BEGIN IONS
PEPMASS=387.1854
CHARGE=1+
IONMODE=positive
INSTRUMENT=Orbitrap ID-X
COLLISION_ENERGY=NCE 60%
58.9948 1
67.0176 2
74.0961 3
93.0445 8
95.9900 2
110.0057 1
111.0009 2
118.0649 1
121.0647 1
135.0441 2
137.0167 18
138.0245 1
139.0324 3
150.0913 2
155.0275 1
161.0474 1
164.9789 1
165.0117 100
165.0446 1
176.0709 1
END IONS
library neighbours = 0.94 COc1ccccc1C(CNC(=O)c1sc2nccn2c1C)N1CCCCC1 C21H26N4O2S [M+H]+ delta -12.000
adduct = [M+H]+
formula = C20H26N4O2S
fragments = 165.0117 C7H5N2OS+, 139.0324 C6H7N2S+, 137.0167 C6H5N2S+
groups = amide; methoxy; tertiary amine; benzene ring; imidazole; thiazole
smiles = c1(OC)cccc(C(CNC(=O)c2sc3nccn3c2C)N(CC)CC)c1
